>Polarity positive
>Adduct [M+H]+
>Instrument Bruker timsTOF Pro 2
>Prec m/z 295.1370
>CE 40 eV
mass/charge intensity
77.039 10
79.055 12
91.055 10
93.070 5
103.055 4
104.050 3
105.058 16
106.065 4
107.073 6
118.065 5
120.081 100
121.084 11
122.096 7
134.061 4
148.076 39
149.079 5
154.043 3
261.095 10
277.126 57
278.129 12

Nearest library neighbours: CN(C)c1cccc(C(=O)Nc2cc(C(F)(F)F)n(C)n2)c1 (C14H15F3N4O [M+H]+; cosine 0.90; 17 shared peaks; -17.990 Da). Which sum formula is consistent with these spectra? C14H16F2N4O. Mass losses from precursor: H2O (water) to 277.126. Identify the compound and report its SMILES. CN(C)c1cccc(C(=O)Nc2ccn(CC(F)F)n2)c1.
